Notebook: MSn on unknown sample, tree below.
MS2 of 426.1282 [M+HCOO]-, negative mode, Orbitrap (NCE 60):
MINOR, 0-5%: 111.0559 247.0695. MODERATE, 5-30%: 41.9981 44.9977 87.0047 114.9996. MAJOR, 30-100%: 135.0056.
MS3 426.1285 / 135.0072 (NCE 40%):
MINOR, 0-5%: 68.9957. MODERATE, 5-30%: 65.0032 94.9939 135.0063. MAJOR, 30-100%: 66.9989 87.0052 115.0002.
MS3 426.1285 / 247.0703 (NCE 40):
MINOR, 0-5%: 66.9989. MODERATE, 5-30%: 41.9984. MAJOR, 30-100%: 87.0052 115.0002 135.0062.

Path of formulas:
C19H19F3N3O5-, minus C14H17N3O4 gives C5H2F3O-
C19H19F3N3O5-, minus C9H9NO3 gives C10H10F3N2O2-
Question: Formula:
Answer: C18H18F3N3O3
Question: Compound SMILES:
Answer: Cc1ccc(NC(=O)N2CCN(C(=O)c3ccoc3C(F)(F)F)CC2)cc1
